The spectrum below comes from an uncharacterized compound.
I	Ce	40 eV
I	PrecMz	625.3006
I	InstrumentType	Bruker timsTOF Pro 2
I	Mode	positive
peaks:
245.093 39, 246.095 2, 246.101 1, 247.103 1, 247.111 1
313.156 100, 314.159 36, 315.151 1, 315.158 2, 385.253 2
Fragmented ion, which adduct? [2M+H]+. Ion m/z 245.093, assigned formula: C13H13N2O3+. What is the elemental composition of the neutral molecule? C18H20N2O3. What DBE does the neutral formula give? 10. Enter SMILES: n1(CC2CCC2)nc(-c2ccc3c(c2)OCCCO3)ccc1=O. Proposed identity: 2-(cyclobutylmethyl)-6-(3,4-dihydro-2H-1,5-benzodioxepin-7-yl)-2,3-dihydropyridazin-3-one.
